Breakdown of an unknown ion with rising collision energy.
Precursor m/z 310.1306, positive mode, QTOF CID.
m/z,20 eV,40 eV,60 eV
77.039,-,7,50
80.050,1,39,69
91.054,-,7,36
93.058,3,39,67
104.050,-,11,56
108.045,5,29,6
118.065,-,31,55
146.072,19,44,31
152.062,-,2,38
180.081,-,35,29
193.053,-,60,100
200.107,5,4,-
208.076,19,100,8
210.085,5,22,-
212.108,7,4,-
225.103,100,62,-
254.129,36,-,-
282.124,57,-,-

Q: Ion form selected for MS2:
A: [M+H]+
Q: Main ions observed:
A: 208.076 C14H10NO+, 180.081 C13H10N+, 152.062 C12H8+, 118.065 C8H8N+, 108.045 C6H6NO+, 104.050 C7H6N+, 93.058 C6H7N+, 91.054 C7H7+
Q: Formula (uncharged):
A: C16H15N5O2
Q: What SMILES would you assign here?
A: Cc1ccc(Oc2ccccc2NC(=O)Cn2cnnn2)cc1
